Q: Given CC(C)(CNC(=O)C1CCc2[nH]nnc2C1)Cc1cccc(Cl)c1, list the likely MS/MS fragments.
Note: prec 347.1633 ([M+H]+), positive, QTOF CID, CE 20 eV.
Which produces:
94.066 <0.04> C6H8N+; 96.081 <0.25> C6H10N+; 125.016 <0.05> C7H6Cl+; 139.032 <0.08>; 139.087 <0.09>; 198.105 <0.06> C11H17ClN+; 319.158 <1.00>; 347.164 <0.59> C18H24ClN4O+
CCS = 179.4
